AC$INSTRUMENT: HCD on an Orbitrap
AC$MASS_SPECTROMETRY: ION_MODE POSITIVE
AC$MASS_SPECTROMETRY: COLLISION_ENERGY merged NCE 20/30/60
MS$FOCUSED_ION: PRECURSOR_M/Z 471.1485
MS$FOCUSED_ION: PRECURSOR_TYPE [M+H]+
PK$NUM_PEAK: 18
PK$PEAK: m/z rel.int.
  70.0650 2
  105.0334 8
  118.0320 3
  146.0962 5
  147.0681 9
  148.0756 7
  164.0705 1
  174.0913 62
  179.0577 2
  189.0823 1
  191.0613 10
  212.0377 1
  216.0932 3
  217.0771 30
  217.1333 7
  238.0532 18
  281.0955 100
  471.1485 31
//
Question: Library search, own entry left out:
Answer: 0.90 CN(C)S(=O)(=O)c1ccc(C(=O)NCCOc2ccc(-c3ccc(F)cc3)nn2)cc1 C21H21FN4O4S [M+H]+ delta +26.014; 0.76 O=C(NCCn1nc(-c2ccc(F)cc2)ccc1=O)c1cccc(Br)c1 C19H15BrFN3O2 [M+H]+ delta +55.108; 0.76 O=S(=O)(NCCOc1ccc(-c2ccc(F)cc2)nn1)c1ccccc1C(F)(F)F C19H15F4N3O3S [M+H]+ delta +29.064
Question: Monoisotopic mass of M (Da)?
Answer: 470.1424
Question: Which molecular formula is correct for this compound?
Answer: C23H23FN4O4S
Question: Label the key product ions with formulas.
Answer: 281.0955 C13H17N2O3S+, 238.0532 C11H12NO3S+, 217.0771 C12H10FN2O+, 191.0613 C10H8FN2O+, 148.0756 C9H10NO+, 105.0334 C7H5O+
Question: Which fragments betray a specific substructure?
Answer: 105.0334 = benzoyl
Question: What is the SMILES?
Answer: c1cc(-c2ccc(F)cc2)nn(CCNC(=O)c2ccc(S(=O)(=O)N3CCCC3)cc2)c1=O
